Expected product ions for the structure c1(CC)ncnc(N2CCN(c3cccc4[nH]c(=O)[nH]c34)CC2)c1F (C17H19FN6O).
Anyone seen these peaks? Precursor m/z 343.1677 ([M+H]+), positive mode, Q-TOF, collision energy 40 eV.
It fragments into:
125.052 ... 2 [C6H6FN2+], 127.067 ... 4 [C6H8FN2+]
131.061 ... 4, 134.048 ... 6
134.072 ... 3, 141.083 ... 7
142.079 ... 2 [C6H9FN3+], 148.051 ... 3 [C7H6N3O+]
148.088 ... 5, 153.071 ... 8
168.094 ... 100 [C8H11FN3+], 173.059 ... 3
174.067 ... 5 [C9H8N3O+], 176.083 ... 20 [C9H10N3O+]
194.110 ... 12 [C10H13FN3+], 202.098 ... 5 [C11H12N3O+]
343.169 ... 11 [C17H20FN6O+]
